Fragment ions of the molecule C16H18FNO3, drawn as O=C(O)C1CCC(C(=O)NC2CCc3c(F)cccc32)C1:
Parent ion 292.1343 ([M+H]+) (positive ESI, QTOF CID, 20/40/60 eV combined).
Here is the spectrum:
135.061 100
140.071 89
115.055 30
112.076 22
133.046 20
109.045 15
158.082 12
69.070 8
292.134 8
274.124 6
141.055 6
95.049 3
94.065 2
Ion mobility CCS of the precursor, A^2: 168.8
